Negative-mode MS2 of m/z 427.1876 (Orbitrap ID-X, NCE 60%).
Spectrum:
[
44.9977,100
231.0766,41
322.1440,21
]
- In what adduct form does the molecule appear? [M+HCOO]-
- What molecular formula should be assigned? C22H26N2O4
- Major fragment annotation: 322.1440 C20H20NO3-, 231.0766 C12H11N2O3-
- Candidate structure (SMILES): COc1ccc(CCC(=O)Nc2ccc(OC)c(N3CCCCC3=O)c2)cc1
